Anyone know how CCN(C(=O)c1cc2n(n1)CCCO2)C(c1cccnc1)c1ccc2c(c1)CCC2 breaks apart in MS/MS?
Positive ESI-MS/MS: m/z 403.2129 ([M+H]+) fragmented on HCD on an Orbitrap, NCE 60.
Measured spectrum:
180.0807  689 (C13H10N+), 193.0887  74 (C14H11N+), 206.0968  110 (C15H12N+), 207.1048  72 (C15H13N+), 208.1122  999 (C15H14N+)
